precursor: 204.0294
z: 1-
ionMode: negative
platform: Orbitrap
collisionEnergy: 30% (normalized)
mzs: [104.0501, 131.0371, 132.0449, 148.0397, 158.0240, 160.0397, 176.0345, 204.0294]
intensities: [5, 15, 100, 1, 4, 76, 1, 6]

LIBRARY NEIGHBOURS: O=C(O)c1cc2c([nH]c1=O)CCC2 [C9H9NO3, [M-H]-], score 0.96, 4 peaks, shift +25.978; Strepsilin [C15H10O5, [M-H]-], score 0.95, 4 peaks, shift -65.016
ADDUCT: [M-H]-
FORMULA: C10H7NO4
FRAGMENTS: 160.0397 C9H6NO2-; 158.0240 C9H4NO2-; 132.0449 C8H6NO-; 131.0371 C8H5NO-
CLASS: Organoheterocyclic compounds > Pyridines and derivatives
SMILES: O=C(O)c1ccc(-c2ccco2)[nH]c1=O
